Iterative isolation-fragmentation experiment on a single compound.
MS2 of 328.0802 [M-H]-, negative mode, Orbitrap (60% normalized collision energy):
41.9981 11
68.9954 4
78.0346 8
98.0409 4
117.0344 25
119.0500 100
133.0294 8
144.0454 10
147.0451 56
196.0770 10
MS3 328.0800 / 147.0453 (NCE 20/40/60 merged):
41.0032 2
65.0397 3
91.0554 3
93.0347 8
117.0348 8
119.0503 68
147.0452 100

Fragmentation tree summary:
C15H13F3NO4-, minus C6H6F3NO2 gives C9H7O2-
- Proposed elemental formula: C15H14F3NO4
- Identify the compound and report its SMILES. O=C(C1COc2ccccc21)N1CCC(C(=O)O)(C(F)(F)F)C1
- Substance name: 1-(2,3-dihydro-1-benzofuran-3-carbonyl)-3-(trifluoromethyl)pyrrolidine-3-carboxylic acid
